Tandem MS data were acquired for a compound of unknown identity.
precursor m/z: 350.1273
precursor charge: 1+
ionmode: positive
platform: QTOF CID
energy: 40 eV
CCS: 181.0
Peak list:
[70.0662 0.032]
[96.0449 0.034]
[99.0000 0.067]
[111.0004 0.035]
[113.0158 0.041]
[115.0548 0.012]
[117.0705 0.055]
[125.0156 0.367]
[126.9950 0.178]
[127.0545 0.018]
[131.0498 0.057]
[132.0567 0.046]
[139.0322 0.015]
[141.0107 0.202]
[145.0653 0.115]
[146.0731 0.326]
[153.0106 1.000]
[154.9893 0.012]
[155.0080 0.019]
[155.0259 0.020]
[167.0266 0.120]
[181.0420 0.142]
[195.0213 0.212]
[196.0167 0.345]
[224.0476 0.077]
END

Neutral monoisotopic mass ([M+H]+): 350.1273 - 1.0073 = 349.1200 Da
Accurate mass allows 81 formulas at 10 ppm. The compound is C17H20ClN3O3 (+2.0 ppm, 9 rings plus double bonds).
Interpreting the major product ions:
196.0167 C9H7ClNO2+, loss of C8H14N2O
195.0213 C10H8ClO2+, loss of C7H13N3O
153.0106 C8H6ClO+, loss of C9H15N3O2
141.0107 C7H6ClO+, loss of C10H15N3O2
125.0156 C7H6Cl+, loss of C10H15N3O3; chlorobenzyl
Substructure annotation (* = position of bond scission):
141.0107 *C(*)Oc1ccccc1Cl
The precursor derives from 3-(2-chlorophenoxy)-N-(5-ethyl-3-methyl-1,2-oxazol-4-yl)pyrrolidine-1-carboxamide (C17H20ClN3O3), SMILES CCc1onc(C)c1NC(=O)N1CCC(Oc2ccccc2Cl)C1.
